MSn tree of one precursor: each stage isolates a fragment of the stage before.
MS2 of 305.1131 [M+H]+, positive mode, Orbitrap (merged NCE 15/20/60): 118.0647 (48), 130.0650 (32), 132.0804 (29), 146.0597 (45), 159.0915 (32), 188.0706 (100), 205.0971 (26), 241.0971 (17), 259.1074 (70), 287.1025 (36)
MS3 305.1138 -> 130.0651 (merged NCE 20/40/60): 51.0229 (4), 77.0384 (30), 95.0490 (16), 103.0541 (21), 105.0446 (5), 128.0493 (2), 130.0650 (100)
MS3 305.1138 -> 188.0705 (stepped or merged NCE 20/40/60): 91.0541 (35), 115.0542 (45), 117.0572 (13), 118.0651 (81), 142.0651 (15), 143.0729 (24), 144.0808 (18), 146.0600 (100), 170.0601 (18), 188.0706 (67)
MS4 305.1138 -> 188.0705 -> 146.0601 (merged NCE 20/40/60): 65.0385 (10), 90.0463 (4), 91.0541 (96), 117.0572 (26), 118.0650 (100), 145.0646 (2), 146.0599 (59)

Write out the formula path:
C15H17N2O5+ -(C6H9NO5)-> C9H8N+
C15H17N2O5+ -(C4H7NO3)-> C11H10NO2+ -(C2H2O)-> C9H8NO+
Which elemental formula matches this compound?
C15H16N2O5
Likely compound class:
Carboxylic acids and derivatives / Amino acids, peptides, and analogues
Inferred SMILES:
O=C(O)CCC(=O)NC(Cc1c[nH]c2ccccc12)C(=O)O
Can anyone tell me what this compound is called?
N-(3-carboxypropanoyl)tryptophan
